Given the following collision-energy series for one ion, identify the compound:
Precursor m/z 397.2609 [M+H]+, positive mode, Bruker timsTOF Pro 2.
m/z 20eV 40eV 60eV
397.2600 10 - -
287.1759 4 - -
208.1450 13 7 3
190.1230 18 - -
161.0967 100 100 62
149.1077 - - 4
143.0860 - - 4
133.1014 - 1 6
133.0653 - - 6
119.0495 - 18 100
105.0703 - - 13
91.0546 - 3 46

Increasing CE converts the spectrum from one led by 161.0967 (C11H13O+) to one led by 119.0495 (C8H7O+).
Fragments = 208.1450 C11H18N3O+; 190.1230 C12H16NO+; 161.0967 C11H13O+; 119.0495 C8H7O+; 105.0703 C8H9+; 91.0546 C7H7+
Formula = C23H32N4O2
Smiles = Cc1nn(C)c(C)c1C1C(CNCc2cccc3c2OC(C)(C)C3)CC(=O)N1C
